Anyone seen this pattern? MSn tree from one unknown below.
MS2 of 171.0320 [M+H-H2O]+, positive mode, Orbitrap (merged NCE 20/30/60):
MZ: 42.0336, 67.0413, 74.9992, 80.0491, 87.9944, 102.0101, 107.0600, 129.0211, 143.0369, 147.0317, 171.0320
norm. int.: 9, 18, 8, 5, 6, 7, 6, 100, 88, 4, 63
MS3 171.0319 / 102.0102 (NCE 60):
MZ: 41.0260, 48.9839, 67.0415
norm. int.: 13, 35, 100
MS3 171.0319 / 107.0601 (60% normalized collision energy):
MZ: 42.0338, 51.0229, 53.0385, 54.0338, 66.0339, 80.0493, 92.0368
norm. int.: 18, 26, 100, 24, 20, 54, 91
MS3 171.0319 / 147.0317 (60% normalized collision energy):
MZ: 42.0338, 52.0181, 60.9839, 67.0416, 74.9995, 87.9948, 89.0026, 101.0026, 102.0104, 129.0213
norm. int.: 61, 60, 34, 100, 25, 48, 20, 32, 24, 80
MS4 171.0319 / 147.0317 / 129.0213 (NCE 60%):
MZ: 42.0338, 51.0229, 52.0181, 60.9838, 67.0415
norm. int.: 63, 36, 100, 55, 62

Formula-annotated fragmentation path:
C7H8ClN2O+, minus CHClO gives C6H7N2+
C7H8ClN2O+, minus C2 gives C5H8ClN2O+, minus H2O gives C5H6ClN2+
1. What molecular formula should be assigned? C7H9ClN2O2
2. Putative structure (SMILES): Cn1cc(Cl)c(CCC(=O)O)n1
3. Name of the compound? 3-(4-chloro-1-methyl-1H-pyrazol-3-yl)propanoic acid
